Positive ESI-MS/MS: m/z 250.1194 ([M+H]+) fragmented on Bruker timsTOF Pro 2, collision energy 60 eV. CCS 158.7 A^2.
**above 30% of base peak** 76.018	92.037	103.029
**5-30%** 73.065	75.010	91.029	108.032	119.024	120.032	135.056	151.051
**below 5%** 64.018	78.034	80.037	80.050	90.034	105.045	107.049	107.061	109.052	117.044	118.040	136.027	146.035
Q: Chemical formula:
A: C12H15N3O3
Q: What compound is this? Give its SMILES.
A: COc1cc(-c2noc(C(C)(C)OC)n2)ccn1
